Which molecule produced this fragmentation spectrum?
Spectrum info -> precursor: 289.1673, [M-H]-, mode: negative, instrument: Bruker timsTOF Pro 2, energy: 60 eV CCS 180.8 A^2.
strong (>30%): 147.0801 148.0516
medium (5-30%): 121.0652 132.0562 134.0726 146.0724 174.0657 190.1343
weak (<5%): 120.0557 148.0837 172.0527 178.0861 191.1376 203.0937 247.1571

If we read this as [M-H]-, the neutral should be 289.1673 + 1.0073 = 290.1746 Da.
Neutral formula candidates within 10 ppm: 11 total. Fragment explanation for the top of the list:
C15H22N4O2 +1.0 ppm, 98%
C8H19FN10O +6.4 ppm, 71%
C13H21F3N4 +9.5 ppm, 84%
The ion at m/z 172.0527 discriminates the candidates: C15H22N4O2 gives C9H6N3O-, while C13H21F3N4 offers no subformula.
C15H22N4O2 is favoured by the fragmentation data (+1.0 ppm; RDBE 7).
Working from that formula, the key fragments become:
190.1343 C11H16N3-, loss of C4H5NO2
174.0657 C9H8N3O-, loss of C6H13NO
172.0527 C9H6N3O-, loss of C6H15NO
148.0516 C7H6N3O-, loss of C8H15NO
146.0724 C8H8N3-, loss of C7H13NO2
134.0726 C7H8N3-, loss of C8H13NO2
132.0562 C7H6N3-, loss of C8H15NO2
Our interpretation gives 2-acetamido-N-[5-methyl-6-(piperidin-1-yl)pyridin-3-yl]acetamide (C15H22N4O2): CC(=O)NCC(=O)Nc1cnc(N2CCCCC2)c(C)c1
